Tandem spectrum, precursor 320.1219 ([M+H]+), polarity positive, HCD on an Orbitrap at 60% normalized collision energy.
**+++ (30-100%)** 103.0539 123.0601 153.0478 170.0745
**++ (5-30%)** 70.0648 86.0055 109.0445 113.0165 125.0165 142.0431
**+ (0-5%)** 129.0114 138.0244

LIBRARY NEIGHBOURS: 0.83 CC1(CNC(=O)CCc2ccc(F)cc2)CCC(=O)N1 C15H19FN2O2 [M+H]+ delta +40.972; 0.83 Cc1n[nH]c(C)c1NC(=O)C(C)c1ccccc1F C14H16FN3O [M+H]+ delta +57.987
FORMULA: C16H18FN3OS
SMILES: O=C(CCc1ccccc1F)NC1CCN(c2nccs2)C1
